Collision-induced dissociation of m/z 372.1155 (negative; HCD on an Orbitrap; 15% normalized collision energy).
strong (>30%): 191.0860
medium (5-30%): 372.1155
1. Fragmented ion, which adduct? [M-H]-
2. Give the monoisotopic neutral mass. 373.1227
3. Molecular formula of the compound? C16H24ClN3O3S
4. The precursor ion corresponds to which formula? C16H23ClN3O3S-
5. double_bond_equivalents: 6
6. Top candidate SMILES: CS(=O)(=O)NCC1CCCCN1C(=O)NCCc1ccc(Cl)cc1
